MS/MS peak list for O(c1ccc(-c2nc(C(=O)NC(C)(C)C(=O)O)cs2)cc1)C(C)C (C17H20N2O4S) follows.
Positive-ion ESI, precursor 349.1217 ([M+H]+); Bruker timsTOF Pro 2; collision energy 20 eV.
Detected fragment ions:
204.0118 (0.026) (C10H6NO2S+) | 245.0750 (0.066) (C13H13N2OS+)
246.0593 (0.743) (C13H12NO2S+) | 261.0702 (0.021) (C13H13N2O2S+)
264.0701 (0.174) | 303.1167 (0.970) (C16H19N2O2S+)
331.1126 (0.028) (C17H19N2O3S+) | 349.1223 (1.000) (C17H21N2O4S+)
